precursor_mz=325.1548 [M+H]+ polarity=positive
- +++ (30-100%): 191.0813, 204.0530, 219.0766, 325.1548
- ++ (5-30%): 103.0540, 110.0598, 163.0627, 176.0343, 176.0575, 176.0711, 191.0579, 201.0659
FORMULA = C19H20N2O3
RDBE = 11
GROUPS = lactam; methoxy; benzene ring
SMILES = O(C)c1ccc2c(c1OC)C(C)=NC(Cc1ccccc1)C(=O)N2
INSTRUMENT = Orbitrap ID-X
COLLISION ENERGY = stepped or merged NCE 20/45/60
